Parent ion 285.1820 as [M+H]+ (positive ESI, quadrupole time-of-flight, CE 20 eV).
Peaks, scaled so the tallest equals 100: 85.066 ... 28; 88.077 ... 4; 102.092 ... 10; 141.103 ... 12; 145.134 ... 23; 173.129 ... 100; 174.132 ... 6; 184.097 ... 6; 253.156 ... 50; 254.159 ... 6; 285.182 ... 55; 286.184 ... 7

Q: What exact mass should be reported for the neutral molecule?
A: 284.1736
Q: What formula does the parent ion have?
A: C14H25N2O4+
Q: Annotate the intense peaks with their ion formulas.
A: 253.156 C13H21N2O3+, 173.129 C8H17N2O2+, 145.134 C7H17N2O+, 141.103 C7H13N2O+, 85.066 C5H9O+
Q: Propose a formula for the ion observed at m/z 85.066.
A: C5H9O+
Q: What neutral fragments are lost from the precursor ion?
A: CH4O (methanol) to 253.156
Q: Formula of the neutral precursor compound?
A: C14H24N2O4
Q: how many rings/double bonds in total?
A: 4
Q: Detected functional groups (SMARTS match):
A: amide, lactam, methoxy
Q: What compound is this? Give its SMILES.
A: COCCN1CCCN(C(=O)C2OCCC2C)CC1=O
